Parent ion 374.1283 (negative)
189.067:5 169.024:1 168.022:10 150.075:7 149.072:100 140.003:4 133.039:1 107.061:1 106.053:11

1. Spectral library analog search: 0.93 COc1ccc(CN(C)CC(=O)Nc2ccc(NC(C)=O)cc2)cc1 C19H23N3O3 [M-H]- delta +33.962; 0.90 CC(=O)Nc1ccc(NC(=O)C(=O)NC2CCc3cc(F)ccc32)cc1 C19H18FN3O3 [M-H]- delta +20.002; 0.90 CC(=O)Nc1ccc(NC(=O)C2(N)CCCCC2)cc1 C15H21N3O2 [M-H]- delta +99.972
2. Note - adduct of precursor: [M-H]-
3. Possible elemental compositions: C16H23ClFN3O4 (-1.4 ppm), C19H22ClN3O3 (+1.6 ppm), C14H24F3NO5S (+7.6 ppm); 99 CHNOPSFCl formulas within 10 ppm
4. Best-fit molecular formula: C19H22ClN3O3
5. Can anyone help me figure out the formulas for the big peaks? 168.022 C8H7ClNO-, 149.072 C8H9N2O-, 106.053 C6H6N2-
6. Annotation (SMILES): COc1ccc(CN(C)CC(=O)Nc2ccc(NC(C)=O)cc2)cc1Cl
7. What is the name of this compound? 2-{[(3-chloro-4-methoxyphenyl)methyl](methyl)amino}-N-(4-acetamidophenyl)acetamide
8. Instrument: Bruker timsTOF Pro 2
9. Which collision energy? 40 eV
10. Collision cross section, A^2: 201.9
